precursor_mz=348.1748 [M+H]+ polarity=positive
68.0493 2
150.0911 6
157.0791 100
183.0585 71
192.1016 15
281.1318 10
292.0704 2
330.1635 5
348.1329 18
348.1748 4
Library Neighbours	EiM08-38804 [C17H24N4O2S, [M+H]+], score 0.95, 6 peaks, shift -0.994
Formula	C18H25N3O2S
Fragments	192.1016 C11H14NO2+, 183.0585 C8H11N2OS+, 157.0791 C7H13N2S+
Groups	amide, thiazole
Smiles	C(C(=O)Nc1nc(C(C)(C)C)cs1)C1(n2cccc2)CCOCC1
Instrument	Orbitrap ID-X
Collision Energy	NCE 30%
